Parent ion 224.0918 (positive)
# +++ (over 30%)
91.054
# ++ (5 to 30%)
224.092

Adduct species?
[M+H]+
Best-fit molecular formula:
C11H13NO4
What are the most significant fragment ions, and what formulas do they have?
91.054 C7H7+
Key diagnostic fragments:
91.054 = benzyl/tropylium
What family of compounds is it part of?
Organic acids and derivatives > Carboxylic acids and derivatives
Substructures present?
carboxylic acid; ester; primary amine; benzene ring
Putative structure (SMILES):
NC(CC(=O)OCc1ccccc1)C(=O)O
Substance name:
H-Asp(OBzl)-OH
Instrument:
Orbitrap ID-X
CE:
15% (normalized)
